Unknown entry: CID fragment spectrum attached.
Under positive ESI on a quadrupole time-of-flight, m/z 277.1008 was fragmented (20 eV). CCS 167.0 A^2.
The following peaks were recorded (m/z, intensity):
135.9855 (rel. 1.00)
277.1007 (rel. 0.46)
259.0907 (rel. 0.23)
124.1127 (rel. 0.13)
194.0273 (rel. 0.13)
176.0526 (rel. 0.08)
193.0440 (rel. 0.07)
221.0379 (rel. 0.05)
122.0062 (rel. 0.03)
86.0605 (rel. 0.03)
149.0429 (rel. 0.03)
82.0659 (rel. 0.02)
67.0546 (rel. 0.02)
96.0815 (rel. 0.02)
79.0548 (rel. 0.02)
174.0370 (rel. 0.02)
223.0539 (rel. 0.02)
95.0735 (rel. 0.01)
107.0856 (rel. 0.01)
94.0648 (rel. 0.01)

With [M+H]+ as the ion type, we get M = 277.1008 - 1.0073 = 276.0935.
Mass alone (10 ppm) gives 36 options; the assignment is C14H16N2O2S, error +1.0 ppm, RDBE 8.
Diagnostic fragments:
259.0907 C14H15N2OS+, loss of water (H2O)
221.0379 C10H9N2O2S+, loss of C4H8
194.0273 C9H8NO2S+, loss of C5H9N
193.0440 C9H9N2OS+, loss of C5H8O
176.0526 C10H10NS+, loss of C4H7NO2
135.9855 C6H2NOS+, loss of C8H15NO
124.1127 C8H14N+, loss of C6H3NO2S
For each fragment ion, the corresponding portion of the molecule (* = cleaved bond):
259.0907 *C(C)CN(CC(*)C1CC1)C(=O)c1ccc(C#N)s1
193.0440 *C(C)CN(*)C(=O)c1ccc(C#N)s1
135.9855 *C(=O)c1ccc(C#N)s1
Final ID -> CC1CN(C(=O)c2ccc(C#N)s2)CC(C2CC2)O1 | C14H16N2O2S
